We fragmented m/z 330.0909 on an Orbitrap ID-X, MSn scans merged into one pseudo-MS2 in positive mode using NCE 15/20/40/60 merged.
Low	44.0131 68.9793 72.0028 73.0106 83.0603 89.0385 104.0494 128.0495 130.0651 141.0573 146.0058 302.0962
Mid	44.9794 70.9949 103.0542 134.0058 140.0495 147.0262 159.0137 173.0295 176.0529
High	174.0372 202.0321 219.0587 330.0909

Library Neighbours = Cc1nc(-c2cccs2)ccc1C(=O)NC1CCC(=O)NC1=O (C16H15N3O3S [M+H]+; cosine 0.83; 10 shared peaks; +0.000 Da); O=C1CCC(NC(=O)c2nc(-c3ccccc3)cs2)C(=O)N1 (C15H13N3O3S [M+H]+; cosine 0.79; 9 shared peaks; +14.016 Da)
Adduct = [M+H]+
Formula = C16H15N3O3S
Fragments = 219.0587 C11H11N2OS+; 202.0321 C11H8NOS+; 176.0529 C10H10NS+; 174.0372 C10H8NS+; 173.0295 C10H7NS+; 159.0137 C9H5NS+; 140.0495 C10H6N+; 44.0131 CH2NO+
Smiles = Cc1csc(-c2cccc(C(=O)NC3CCC(=O)NC3=O)c2)n1
